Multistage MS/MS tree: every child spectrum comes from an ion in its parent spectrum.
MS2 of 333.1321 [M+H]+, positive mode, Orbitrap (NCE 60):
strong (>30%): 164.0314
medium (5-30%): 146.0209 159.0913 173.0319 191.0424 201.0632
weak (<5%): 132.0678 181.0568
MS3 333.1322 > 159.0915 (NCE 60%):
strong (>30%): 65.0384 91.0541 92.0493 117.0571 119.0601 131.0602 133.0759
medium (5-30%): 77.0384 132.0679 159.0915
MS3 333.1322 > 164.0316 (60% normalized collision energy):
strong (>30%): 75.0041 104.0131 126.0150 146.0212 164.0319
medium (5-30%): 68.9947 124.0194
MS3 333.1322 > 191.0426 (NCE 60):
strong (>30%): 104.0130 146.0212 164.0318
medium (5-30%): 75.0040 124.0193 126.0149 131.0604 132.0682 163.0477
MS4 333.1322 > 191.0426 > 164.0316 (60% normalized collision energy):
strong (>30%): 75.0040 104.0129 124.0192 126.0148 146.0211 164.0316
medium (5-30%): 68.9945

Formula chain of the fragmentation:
C17H16F3N4+ -(C7H5F3N2)-> C10H11N2+
C17H16F3N4+ -(C8H12FN3)-> C9H4F2N+
Question: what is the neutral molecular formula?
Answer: C17H15F3N4
Question: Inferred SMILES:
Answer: Cc1nc2ccccc2n1C1CN(c2cc(C(F)(F)F)ccn2)C1
